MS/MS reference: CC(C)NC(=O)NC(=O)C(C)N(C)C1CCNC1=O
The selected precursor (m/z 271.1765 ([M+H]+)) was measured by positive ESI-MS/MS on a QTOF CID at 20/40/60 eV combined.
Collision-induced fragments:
141.103	100	C7H13N2O+
212.102	15	C9H14N3O3+
84.081	11	C5H10N+
113.107	6	C6H13N2+
124.076	6	C7H10NO+
